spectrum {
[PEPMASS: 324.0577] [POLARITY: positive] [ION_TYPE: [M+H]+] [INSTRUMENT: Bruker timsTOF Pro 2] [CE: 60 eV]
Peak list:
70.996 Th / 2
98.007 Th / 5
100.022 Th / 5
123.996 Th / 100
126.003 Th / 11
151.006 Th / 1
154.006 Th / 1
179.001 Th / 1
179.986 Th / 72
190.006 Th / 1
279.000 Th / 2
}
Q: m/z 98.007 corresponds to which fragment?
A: C4H4NS+
Q: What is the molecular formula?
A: C14H14ClN3O2S
Q: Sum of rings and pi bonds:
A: 9
Q: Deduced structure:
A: CCNC(=O)c1cc(Cl)ccc1NC(=O)c1scnc1C
